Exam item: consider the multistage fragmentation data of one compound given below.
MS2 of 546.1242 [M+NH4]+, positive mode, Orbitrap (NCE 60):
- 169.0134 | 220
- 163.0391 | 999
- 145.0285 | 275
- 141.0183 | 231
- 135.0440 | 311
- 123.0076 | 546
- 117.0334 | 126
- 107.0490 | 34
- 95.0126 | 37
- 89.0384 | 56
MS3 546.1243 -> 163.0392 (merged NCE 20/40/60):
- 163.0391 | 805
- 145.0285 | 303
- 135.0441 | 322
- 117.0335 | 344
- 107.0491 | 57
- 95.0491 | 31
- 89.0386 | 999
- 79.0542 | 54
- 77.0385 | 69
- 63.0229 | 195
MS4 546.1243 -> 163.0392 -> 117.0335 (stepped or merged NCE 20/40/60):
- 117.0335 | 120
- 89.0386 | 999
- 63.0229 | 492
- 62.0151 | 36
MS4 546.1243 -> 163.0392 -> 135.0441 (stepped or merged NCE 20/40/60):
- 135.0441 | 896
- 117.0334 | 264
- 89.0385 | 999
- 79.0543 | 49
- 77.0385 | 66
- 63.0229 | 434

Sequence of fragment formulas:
C25H24NO13+ -(C16H17NO10)-> C9H7O3+ -(CH2O2)-> C8H5O+
C25H24NO13+ -(C16H17NO10)-> C9H7O3+ -(CO)-> C8H7O2+
formula: C25H20O13
class: Organic acids and derivatives > Carboxylic acids and derivatives > Tetracarboxylic acids and derivatives
name: (2S,3R,4R)-3,4-bis[[(E)-3-(3,4-dihydroxyphenyl)prop-2-enoyl]oxy]-3,4-dihydro-2H-pyran-2,6-dicarboxylic acid
smiles: O=C(C=Cc1ccc(O)c(O)c1)OC1C=C(C(=O)O)OC(C(=O)O)C1OC(=O)C=Cc1ccc(O)c(O)c1
reported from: Ipomoea batatas
